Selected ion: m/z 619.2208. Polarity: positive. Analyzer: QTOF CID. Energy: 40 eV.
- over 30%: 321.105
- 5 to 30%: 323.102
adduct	[2M+Na]+
formula	C14H19FN2O2S
rdbe	6
